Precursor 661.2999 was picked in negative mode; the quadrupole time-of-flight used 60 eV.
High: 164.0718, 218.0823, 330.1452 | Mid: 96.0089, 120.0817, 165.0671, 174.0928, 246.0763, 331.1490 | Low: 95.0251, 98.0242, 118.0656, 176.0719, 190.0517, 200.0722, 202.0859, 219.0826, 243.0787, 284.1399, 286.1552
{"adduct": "[2M-H]-", "precursor_ion": "C34H41N6O8-", "formula": "C17H21N3O4", "rdbe": "9", "groups": "carboxylic acid, amide, benzene ring", "smiles": "CC(C)c1noc(CCC(=O)Nc2cccc(CCC(=O)O)c2)n1"}
